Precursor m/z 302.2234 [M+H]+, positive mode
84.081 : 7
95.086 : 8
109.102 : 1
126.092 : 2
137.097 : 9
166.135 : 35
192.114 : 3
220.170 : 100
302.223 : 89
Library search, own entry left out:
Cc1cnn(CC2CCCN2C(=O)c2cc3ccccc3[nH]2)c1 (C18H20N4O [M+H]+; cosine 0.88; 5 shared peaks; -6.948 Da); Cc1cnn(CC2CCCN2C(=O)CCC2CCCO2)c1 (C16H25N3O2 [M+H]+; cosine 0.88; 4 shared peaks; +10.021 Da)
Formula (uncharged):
C18H27N3O
Top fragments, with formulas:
220.170 C14H22NO+; 192.114 C10H14N3O+; 166.135 C9H16N3+; 137.097 C9H13O+; 95.086 C7H11+; 84.081 C5H10N+
Which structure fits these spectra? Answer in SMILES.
Cc1cnn(CC2CCCN2C(=O)CC(C2CC2)C2CC2)c1
Identify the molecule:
3,3-dicyclopropyl-1-{2-[(4-methyl-1H-pyrazol-1-yl)methyl]pyrrolidin-1-yl}propan-1-one
Which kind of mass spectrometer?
Bruker timsTOF Pro 2
Energy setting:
20 eV
Collision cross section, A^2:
176.3
